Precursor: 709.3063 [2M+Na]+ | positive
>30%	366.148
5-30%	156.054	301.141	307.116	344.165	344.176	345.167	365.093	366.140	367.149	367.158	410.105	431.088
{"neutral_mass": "343.1584", "formula": "C20H22FNO3", "instrument": "Bruker timsTOF Pro 2", "collision_energy": "20 eV", "ccs": "248.6"}
